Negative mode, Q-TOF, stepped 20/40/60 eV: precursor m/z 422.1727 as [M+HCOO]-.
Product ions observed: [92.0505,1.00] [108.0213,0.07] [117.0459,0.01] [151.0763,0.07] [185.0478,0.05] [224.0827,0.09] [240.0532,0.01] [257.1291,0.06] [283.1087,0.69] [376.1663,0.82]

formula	C22H23N3O3
smiles	CCCOc1ccc(Oc2ncccc2CNC(=O)Nc2ccccc2)cc1
